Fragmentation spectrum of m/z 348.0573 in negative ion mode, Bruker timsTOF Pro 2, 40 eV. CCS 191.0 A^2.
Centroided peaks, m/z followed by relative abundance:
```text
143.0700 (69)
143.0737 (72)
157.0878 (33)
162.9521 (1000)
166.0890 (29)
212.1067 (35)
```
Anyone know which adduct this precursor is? [M-H]-
Molecular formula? C15H18Cl2FNO3
Elucidated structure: O=C(O)C(CNCc1ccc(F)c(Cl)c1Cl)C1CCOCC1
